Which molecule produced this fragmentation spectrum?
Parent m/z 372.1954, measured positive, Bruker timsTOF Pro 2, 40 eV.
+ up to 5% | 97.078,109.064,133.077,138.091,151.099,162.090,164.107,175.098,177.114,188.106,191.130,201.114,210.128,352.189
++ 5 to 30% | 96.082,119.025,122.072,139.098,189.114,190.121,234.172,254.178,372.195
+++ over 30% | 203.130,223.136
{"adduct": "[M+H]+", "formula": "C18H22FN7O", "smiles": "CN(CC1CC(F)CN1c1ccnc(N(C)C)n1)C(=O)c1c[nH]c(C#N)c1"}
